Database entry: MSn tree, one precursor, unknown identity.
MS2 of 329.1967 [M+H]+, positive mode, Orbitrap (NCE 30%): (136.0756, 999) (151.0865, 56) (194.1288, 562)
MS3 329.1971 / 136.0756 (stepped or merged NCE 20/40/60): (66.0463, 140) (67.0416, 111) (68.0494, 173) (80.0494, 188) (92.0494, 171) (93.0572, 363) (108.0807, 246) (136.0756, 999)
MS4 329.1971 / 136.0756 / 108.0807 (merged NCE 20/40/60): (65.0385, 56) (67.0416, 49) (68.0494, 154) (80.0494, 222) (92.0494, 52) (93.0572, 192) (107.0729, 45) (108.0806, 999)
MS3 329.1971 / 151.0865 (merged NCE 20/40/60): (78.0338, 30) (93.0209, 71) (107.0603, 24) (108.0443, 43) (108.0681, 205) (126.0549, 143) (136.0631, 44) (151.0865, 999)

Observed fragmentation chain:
C18H25N4O2+, minus C10H15N3O gives C8H10NO+, minus CO gives C7H10N+
C18H25N4O2+, minus C10H14N2O gives C8H11N2O+
Question: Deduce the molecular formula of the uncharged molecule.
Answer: C18H24N4O2
Question: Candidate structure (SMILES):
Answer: COc1ccnc(N2CCN(C(=O)c3cc[nH]c3C(C)C)CC2)c1
